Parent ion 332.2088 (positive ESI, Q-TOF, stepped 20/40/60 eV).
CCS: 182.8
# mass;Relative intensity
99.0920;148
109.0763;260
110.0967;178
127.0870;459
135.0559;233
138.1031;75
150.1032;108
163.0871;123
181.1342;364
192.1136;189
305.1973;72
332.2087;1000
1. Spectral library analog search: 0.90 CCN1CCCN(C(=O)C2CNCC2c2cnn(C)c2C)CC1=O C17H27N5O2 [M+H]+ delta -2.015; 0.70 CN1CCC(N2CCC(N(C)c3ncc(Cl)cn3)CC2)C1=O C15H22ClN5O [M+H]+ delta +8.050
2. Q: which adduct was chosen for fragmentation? [M+H]+
3. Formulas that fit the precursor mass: C14H26FN5O3 (-1.3 ppm), C17H25N5O2 (+2.1 ppm), C12H26ClN9 (+4.7 ppm), C14H29N5O2S (-8.1 ppm); 16 CHNOPSFCl formulas within 10 ppm
4. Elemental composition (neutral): C17H25N5O2
5. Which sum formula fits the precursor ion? C17H26N5O2+
6. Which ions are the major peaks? 181.1342 C10H17N2O+; 127.0870 C6H11N2O+; 109.0763 C6H9N2+
7. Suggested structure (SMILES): CN1CCC(N2CCC(NC(=O)c3cc4n(n3)CCC4)CC2)C1=O
